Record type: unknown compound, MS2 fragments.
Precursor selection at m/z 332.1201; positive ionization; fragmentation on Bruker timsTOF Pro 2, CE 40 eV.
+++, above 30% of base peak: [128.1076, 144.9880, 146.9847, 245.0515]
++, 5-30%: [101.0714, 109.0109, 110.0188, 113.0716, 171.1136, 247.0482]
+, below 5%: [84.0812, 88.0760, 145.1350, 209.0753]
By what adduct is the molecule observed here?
[M+H]+
Give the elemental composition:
C14H22ClN3O2S
What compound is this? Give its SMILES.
CC(CN1CCOCC1)NC(=O)NCCc1ccc(Cl)s1
